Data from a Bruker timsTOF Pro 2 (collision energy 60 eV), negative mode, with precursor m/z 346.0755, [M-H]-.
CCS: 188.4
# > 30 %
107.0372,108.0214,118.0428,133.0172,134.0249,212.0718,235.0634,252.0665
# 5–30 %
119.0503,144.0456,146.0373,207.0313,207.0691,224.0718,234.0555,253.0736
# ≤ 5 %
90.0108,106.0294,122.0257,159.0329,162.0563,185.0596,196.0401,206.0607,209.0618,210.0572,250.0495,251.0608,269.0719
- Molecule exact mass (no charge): 347.0827
- Precursor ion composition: C17H16NO5S-
- For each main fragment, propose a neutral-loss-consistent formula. 252.0665 C15H10NO3-, 212.0718 C13H10NO2-, 134.0249 C7H4NO2-, 133.0172 C7H3NO2-, 118.0428 C8H6O-
- Formula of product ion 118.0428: C8H6O-
- The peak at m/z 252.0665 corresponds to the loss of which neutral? C2H6O2S
- Which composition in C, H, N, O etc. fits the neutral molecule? C17H17NO5S
- What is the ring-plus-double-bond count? 10
- Which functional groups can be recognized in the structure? amide; phenol; benzene ring
- SMILES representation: CCS(=O)(=O)c1ccc(O)c(NC(=O)c2ccc3c(c2)CCO3)c1
- Compound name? N-[5-(ethanesulfonyl)-2-hydroxyphenyl]-2,3-dihydro-1-benzofuran-5-carboxamide
